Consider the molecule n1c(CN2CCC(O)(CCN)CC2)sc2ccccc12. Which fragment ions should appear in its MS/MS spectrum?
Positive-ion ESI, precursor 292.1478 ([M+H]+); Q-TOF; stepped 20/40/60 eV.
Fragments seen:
<peak mz="81.070" i="0.04"/> <peak mz="84.082" i="0.04"/> <peak mz="96.081" i="0.07"/> <peak mz="98.097" i="0.49"/> <peak mz="104.050" i="0.04"/> <peak mz="110.097" i="0.86"/> <peak mz="114.092" i="0.16"/> <peak mz="127.123" i="0.05"/> <peak mz="128.108" i="0.06"/> <peak mz="136.022" i="0.04"/> <peak mz="139.123" i="0.16"/> <peak mz="148.022" i="1.00"/> <peak mz="157.134" i="0.58"/> <peak mz="177.049" i="0.82"/> <peak mz="191.064" i="0.10"/> <peak mz="231.095" i="0.09"/> <peak mz="245.111" i="0.31"/> <peak mz="274.138" i="0.46"/> <peak mz="275.122" i="0.07"/> <peak mz="292.148" i="0.52"/>
Ion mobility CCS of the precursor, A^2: 170.6
